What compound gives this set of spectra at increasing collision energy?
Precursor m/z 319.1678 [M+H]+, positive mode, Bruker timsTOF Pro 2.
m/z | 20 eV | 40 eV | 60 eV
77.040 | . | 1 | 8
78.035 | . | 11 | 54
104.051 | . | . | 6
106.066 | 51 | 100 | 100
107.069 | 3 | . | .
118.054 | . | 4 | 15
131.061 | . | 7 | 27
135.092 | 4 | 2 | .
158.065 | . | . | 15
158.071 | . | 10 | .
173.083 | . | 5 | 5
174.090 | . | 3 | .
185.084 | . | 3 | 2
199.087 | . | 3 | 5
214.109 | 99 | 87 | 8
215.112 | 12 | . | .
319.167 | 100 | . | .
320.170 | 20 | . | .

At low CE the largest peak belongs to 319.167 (C18H19N6+); by high CE, 106.066 (C7H8N+) is largest.
{"formula": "C18H18N6", "smiles": "Cc1nc2c3ccccc3nc(N(C)C(C)c3ccccn3)n2n1"}
